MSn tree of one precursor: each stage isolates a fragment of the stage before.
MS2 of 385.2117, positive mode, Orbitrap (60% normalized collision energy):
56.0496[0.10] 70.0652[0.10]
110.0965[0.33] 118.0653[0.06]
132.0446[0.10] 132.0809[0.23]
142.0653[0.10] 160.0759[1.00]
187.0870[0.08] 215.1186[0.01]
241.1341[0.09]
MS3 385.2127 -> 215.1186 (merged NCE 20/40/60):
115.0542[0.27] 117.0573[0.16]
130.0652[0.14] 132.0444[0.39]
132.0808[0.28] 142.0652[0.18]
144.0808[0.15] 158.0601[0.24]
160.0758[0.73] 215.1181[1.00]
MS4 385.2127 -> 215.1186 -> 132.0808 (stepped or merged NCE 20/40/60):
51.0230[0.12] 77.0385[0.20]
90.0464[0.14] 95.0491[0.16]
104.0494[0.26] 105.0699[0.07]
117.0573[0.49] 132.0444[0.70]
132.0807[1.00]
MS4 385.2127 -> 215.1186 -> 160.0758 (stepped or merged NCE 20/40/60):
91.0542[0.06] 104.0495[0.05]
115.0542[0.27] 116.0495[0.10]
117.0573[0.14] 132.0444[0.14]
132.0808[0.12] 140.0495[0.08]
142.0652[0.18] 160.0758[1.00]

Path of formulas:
C22H29N2O4+ -(C9H14O3)-> C13H15N2O+ -(C4H5NO)-> C9H10N+
C22H29N2O4+ -(C9H14O3)-> C13H15N2O+ -(C3H5N)-> C10H10NO+
adduct	[M+H]+
formula	C22H28N2O4
class	Indolizidines
smiles	O(C)C(=O)C(=COC)C1CC2N(CCC23C(=O)Nc2ccccc23)CC1CC
reported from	Uncaria rhynchophylla, Uncaria tomentosa and 25 more
